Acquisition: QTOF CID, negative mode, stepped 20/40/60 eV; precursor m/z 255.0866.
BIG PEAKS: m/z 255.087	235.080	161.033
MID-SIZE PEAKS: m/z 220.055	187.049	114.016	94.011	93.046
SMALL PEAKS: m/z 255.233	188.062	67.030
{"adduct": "[M-H]-", "formula": "C11H11F3N4", "smiles": "FC(F)(F)c1ccc(NC(C)c2cn[nH]c2)nc1"}
